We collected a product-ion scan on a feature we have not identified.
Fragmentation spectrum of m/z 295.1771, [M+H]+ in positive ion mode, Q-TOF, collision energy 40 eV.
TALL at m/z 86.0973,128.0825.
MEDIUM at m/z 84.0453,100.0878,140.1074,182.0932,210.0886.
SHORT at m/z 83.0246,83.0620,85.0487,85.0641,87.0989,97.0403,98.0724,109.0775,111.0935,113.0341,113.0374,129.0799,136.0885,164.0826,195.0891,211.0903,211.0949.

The [M+H]+ assignment implies a neutral mass of 295.1771 - 1.0073 = 294.1698 Da.
Filtering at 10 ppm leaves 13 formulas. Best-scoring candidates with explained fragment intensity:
C11H23FN4O4 -1.7 ppm, 96%
C14H22N4O3 +2.2 ppm, 98%
C12H27N2O4P -3.5 ppm, 95%
C13H27ClN2O3 -4.1 ppm, 80%
C9H23ClN8O +5.1 ppm, 93%
Formula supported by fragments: C14H22N4O3, +2.2 ppm, RDBE 6.
Fragment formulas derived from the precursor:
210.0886 C9H12N3O3+, loss of C5H11N
182.0932 C8H12N3O2+, loss of C6H11NO
164.0826 C8H10N3O+, loss of C6H13NO2
140.1074 C8H14NO+, loss of C6H9N3O2
128.0825 C5H10N3O+, loss of C9H13NO2
100.0878 C4H10N3+, loss of C10H13NO3
86.0973 C5H12N+, loss of C9H11N3O3
84.0453 C4H6NO+, loss of C10H17N3O2
Suggested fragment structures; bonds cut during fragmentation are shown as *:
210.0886 *C(=O)CC(*)C(=O)N(C)CCc1ncon1
140.1074 *C1CC(=O)N(CC(C)C)C1
128.0825 *N(C)CCc1ncon1
86.0973 *CN(*)CC(C)C
What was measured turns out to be CC(C)CN1CC(C(=O)N(C)CCc2ncon2)CC1=O, i.e. C14H22N4O3.
